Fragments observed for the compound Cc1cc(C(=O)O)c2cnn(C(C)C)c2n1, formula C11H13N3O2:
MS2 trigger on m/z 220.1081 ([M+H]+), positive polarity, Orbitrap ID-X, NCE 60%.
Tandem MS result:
178.061 ... 100 "C8H8N3O2+"
94.065 ... 88
67.054 ... 72
122.060 ... 67
53.038 ... 43
91.029 ... 36
150.066 ... 18 "C7H8N3O+"
65.038 ... 16
79.054 ... 16
106.065 ... 14
132.055 ... 14 "C7H6N3+"
95.049 ... 13
